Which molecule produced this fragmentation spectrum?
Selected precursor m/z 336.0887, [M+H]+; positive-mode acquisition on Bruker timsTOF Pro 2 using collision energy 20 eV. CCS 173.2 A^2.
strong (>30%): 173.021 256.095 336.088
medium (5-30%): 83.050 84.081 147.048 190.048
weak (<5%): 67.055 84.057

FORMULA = C14H16F3NO3S
GROUPS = amide, benzene ring, trifluoromethyl
SMILES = CS(=O)(=O)CC1(CNC(=O)c2ccc(C(F)(F)F)cc2)CC1
